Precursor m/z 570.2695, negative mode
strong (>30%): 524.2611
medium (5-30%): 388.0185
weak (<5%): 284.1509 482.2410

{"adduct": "[M+HCOO]-", "candidate_formulas": "C21H36ClF4N9 (-1.0 ppm), C28H41F2NO4S (-2.2 ppm), C26H35N7O5 (+2.5 ppm), C24H43ClF2N3O3P (+2.7 ppm), C17H38F3N7O8 (-4.0 ppm); 98 CHNOPSFCl formulas within 5 ppm", "formula": "C26H35N7O5", "precursor_ion": "C27H36N7O7-", "fragments": "524.2611 C26H34N7O5-", "smiles": "CC(=O)NC(Cc1ccc(O)cc1)C(=O)NC(CCCN=C(N)N)C(=O)NC(Cc1ccccc1)C(N)=O", "name": "DTP3", "instrument": "Orbitrap ID-X", "collision_energy": "NCE 20%"}
